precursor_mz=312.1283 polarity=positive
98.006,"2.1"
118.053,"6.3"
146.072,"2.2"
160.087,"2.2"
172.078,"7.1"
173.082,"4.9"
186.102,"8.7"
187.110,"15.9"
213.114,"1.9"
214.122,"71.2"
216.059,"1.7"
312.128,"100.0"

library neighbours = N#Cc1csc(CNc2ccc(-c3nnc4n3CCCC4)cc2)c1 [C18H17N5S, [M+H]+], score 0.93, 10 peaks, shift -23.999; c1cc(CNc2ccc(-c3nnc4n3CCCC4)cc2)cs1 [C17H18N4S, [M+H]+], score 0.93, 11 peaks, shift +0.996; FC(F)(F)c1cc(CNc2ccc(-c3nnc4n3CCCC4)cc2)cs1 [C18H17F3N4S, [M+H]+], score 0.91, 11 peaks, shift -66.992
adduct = [M+H]+
formula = C16H17N5S
fragments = 214.122 C12H14N4+; 187.110 C11H13N3+; 186.102 C11H12N3+
smiles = c1nscc1CNc1ccc(-c2nnc3n2CCCC3)cc1
instrument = Bruker timsTOF Pro 2
collision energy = stepped 20/40/60 eV
ccs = 181.2
